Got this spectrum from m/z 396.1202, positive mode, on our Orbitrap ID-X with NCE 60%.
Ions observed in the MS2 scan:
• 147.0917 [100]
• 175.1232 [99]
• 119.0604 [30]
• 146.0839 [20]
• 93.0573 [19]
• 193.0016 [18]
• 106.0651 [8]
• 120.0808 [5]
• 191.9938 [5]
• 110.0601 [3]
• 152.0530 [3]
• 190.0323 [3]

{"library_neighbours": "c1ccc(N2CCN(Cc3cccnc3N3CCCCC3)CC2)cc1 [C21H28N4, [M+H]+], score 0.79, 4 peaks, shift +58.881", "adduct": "[M]+", "formula": "C21H22N3OS2+", "precursor_ion": "C21H22N3OS2+", "class": "Organoheterocyclic compounds > Benzothiazoles", "smiles": "CCn1c(=Cc2cccc[n+]2CC)sc(=C2Sc3ccccc3N2C)c1=O"}
